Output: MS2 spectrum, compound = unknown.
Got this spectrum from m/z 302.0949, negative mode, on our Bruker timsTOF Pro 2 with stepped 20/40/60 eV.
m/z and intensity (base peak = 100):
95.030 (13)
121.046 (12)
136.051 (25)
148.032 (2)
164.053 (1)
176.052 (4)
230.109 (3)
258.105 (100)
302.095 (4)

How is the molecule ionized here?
[M-H]-
Can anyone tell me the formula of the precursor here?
C15H13FN3O3-
Give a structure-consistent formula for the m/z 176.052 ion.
C10H7FNO-
Identify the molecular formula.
C15H14FN3O3
Structure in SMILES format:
Cc1n[nH]c(C)c1NC(=O)C1Cc2ccc(F)cc2C(=O)O1
